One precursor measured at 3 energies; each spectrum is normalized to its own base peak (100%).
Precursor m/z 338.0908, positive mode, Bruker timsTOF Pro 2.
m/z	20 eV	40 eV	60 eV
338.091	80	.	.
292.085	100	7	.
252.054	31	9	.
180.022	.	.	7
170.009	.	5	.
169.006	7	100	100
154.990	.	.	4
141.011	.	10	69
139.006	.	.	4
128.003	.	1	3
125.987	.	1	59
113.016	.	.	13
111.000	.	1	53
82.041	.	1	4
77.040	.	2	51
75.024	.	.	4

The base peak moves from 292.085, C14H15ClN3O2+, at the lowest energy to 169.006, C8H6ClO2+, at the highest.
Adduct: [M+H]+
Formula: C15H16ClN3O4
Smiles: COc1cc(C(=O)Nc2cnn(C(C)(C)C(=O)O)c2)ccc1Cl
